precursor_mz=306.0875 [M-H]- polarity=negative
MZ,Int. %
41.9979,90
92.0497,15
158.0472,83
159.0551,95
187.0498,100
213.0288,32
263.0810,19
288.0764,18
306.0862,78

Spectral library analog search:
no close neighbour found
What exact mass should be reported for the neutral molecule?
307.0957
Formulas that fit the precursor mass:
C8H19ClFN3O6 (+0.4 ppm), C17H13N3O3 (-3.0 ppm), C10H18N3O6P (+4.7 ppm), C15H12F3N3O (+5.0 ppm); 24 CHNOPSFCl formulas within 5 ppm
Determine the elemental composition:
C17H13N3O3
Precursor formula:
C17H12N3O3-
What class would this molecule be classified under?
Benzenoids > Benzene and substituted derivatives > Anilides
Any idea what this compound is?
6-amino-N-phenyl[1,3]dioxolo[4,5-g]quinoline-7-carboxamide
Assigned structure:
Nc1nc2cc3c(cc2cc1C(=O)Nc1ccccc1)OCO3
MS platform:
Orbitrap ID-X
Collision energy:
30% (normalized)
